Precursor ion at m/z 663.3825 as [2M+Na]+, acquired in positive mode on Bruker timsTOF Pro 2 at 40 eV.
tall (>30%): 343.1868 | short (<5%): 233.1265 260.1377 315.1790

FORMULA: C15H24N6O2
PRECURSOR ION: C30H48N12NaO4+
GROUPS: urea
NAME: 6-cyclobutyl-N-[(1-cyclopropyl-1H-1,2,3,4-tetrazol-5-yl)methyl]-1,4-oxazepane-4-carboxamide
SMILES: C1CC1n1nnnc1CNC(=O)N1CCOCC(C2CCC2)C1
